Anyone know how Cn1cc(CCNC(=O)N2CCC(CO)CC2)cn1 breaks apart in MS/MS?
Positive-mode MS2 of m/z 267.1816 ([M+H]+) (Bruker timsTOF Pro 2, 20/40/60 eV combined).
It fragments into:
79.055/5 [C6H7+]
81.071/9 [C6H9+]
82.066/3 [C5H8N+]
98.097/15 [C6H12N+]
99.081/6 [C6H11O+]
109.077/23 [C6H9N2+]
116.108/91 [C6H14NO+]
124.076/3 [C7H10NO+]
126.103/9 [C6H12N3+]
142.087/100 [C7H12NO2+]
152.082/7 [C7H10N3O+]
267.182/42 [C13H23N4O2+]
CCS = 154.2
